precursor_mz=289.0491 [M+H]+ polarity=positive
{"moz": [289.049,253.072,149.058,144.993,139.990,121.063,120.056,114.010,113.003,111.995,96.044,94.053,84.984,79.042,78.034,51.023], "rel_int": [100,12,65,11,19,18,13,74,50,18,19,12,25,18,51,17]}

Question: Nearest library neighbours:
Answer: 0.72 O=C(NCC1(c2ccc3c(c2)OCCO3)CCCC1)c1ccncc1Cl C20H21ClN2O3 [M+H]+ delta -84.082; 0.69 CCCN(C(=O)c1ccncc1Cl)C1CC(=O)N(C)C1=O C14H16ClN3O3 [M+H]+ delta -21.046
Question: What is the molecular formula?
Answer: C13H9ClN4O2
Question: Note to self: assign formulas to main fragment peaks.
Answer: 139.990 C6H3ClNO+; 114.010 C5H5ClN+; 78.034 C5H4N+
Question: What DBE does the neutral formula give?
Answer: 11
Question: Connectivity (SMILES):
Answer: O=C(Nc1ccc2[nH]c(=O)[nH]c2c1)c1ccncc1Cl
Question: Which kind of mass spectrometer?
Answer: Orbitrap ID-X, MSn scans merged into one pseudo-MS2
Question: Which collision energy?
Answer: merged NCE 20/40/45/60
